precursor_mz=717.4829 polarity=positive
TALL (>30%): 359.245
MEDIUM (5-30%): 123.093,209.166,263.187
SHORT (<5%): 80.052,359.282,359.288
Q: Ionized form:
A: [2M+H]+
Q: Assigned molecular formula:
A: C20H30N4O2
Q: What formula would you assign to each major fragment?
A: 359.245 C20H31N4O2+; 263.187 C14H23N4O+; 209.166 C12H21N2O+; 123.093 C7H11N2+
Q: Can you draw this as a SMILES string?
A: Cc1n[nH]c(C)c1C(C)C(=O)N1CC2CCC(C1)N2C(=O)C1(C)CCC1
Q: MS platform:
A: Bruker timsTOF Pro 2
Q: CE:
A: 60 eV
Q: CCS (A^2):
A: 257.6
